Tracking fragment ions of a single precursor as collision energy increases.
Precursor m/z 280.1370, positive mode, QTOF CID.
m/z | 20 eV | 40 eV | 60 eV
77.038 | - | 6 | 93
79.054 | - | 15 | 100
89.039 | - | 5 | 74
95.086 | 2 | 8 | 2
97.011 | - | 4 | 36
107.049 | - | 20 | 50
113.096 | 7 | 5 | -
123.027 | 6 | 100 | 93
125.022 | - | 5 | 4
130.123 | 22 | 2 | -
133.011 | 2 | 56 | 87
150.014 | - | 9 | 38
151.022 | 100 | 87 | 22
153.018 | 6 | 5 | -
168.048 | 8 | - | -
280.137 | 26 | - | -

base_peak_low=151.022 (C8H7OS+); base_peak_high=79.054 (C6H7+)
adduct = [M+H]+
fragments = 151.022 C8H7OS+, 150.014 C8H6OS+, 133.011 C8H5S+, 130.123 C7H16NO+, 123.027 C7H7S+, 107.049 C7H7O+, 97.011 C5H5S+, 79.054 C6H7+
formula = C15H21NO2S
smiles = CC(NC(=O)C1CC1c1ccsc1)C1CCOCC1
